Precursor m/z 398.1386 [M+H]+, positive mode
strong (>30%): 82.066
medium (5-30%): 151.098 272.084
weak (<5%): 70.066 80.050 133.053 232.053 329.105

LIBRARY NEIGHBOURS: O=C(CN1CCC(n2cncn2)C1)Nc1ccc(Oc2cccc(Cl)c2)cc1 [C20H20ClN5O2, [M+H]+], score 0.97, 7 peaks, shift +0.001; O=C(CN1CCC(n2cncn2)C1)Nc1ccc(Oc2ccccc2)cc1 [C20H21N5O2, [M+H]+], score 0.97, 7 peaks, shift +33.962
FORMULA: C20H20ClN5O2
SMILES: O=C(CN1CCC(n2cncn2)C1)Nc1ccc(Oc2ccccc2Cl)cc1
INSTRUMENT: Bruker timsTOF Pro 2
COLLISION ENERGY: 40 eV
CCS: 203.6
